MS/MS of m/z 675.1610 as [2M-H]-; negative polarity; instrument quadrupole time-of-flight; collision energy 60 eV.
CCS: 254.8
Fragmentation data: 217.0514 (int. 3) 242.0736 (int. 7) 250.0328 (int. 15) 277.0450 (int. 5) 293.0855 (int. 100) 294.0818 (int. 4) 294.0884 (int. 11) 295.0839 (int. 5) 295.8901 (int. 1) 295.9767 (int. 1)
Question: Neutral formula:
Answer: C17H14N4O2S
Question: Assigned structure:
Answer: CC(C)n1ncc2c(C(=O)O)cc(C=Cc3cc(C#N)cs3)nc21
Question: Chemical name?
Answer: 6-[2-(4-cyanothiophen-2-yl)ethenyl]-1-(propan-2-yl)-1H-pyrazolo[3,4-b]pyridine-4-carboxylic acid
